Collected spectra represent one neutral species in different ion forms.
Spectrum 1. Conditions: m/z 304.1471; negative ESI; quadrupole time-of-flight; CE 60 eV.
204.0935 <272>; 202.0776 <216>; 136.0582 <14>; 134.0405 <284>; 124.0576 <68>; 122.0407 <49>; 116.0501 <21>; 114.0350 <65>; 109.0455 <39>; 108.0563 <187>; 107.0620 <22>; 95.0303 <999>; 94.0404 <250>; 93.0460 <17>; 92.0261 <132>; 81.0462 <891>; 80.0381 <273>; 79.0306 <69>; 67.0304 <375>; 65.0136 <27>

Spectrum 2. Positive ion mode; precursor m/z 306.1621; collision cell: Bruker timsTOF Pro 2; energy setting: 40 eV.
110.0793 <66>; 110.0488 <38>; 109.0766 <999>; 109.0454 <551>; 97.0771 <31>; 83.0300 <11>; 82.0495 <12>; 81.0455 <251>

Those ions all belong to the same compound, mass 305.1544 from 304.1471 as [M-H]-, 305.1548 from 306.1621 as [M+H]+.
1. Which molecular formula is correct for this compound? C16H20FN3O2
2. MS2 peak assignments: from the [M-H]- precursor, 134.0405 C8H5FN-; 95.0303 C6H4F-; 81.0462 C4H5N2-; 80.0381 C4H4N2-; 67.0304 C3H3N2-
3. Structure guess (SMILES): CCn1ccnc1CN(CCC(=O)O)Cc1ccc(F)cc1
